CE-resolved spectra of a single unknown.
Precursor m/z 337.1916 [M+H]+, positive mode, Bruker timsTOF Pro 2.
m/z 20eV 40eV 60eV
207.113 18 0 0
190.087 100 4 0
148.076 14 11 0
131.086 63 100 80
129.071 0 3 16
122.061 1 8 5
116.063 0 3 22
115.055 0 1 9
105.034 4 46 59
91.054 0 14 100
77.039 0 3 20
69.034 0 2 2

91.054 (C7H7+) becomes the base peak at high energy, while 190.087 (C11H12NO2+) holds that role at low energy.
Molecular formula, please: C21H24N2O2
Candidate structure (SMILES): CC(CC(=O)NC1CCCc2ccccc21)NC(=O)c1ccccc1
